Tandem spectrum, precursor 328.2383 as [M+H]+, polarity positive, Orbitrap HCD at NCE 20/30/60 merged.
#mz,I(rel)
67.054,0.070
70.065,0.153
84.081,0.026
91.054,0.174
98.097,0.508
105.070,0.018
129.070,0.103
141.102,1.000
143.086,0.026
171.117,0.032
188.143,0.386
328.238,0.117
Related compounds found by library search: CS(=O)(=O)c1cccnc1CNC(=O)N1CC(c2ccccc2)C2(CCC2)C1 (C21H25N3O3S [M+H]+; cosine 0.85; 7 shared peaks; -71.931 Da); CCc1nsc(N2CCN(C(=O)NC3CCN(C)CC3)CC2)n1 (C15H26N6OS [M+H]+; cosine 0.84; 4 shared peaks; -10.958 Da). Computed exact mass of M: 327.2311. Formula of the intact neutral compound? C20H29N3O. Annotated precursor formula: C20H30N3O+. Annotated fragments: 188.143 C13H18N+; 171.117 C13H15+; 141.102 C7H13N2O+; 129.070 C10H9+; 98.097 C6H12N+; 91.054 C7H7+; 70.065 C4H8N+; 67.054 C5H7+. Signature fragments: 91.054 = benzyl/tropylium, 84.081 = tetrahydropyridinium (piperidine type), 70.065 = pyrrolinium (proline/pyrrolidine immonium). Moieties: tertiary amine, urea, benzene ring, piperidine, pyrrolidine. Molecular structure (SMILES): CN1CCCC(NC(=O)N2C3CCC2CC(c2ccccc2)C3)C1.
